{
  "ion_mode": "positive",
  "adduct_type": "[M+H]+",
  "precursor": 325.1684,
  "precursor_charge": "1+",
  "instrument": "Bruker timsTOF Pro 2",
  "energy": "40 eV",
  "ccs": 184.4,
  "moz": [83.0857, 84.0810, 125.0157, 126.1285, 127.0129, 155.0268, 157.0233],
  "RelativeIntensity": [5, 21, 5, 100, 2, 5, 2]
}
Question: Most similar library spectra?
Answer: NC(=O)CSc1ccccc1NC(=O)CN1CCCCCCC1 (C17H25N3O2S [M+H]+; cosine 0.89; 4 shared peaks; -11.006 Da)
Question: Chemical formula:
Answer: C17H25ClN2O2
Question: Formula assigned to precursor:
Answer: C17H26ClN2O2+
Question: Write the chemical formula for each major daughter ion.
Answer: 126.1285 C8H16N+; 125.0157 C7H6Cl+; 84.0810 C5H10N+
Question: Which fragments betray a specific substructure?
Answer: 125.0157 = chlorobenzyl; 84.0810 = tetrahydropyridinium (piperidine type)
Question: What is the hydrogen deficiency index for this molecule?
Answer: 6
Question: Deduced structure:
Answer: COc1ccc(Cl)cc1CNC(=O)CN1CCC(C)C(C)C1
